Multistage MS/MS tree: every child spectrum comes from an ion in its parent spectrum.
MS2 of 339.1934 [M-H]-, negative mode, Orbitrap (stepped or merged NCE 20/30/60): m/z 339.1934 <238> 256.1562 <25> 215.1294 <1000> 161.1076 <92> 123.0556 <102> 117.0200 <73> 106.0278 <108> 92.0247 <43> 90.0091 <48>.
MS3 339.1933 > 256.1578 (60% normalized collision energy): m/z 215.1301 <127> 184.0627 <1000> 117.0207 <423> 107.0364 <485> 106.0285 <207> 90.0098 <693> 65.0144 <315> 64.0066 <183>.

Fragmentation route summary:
C18H23N6O- -(C4H5NO)-> C14H18N5-
Q: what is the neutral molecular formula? C18H24N6O. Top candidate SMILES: CCCC(CCC)C(=O)Nc1c(C#N)cnn1-c1nc(C)cc(C)n1.
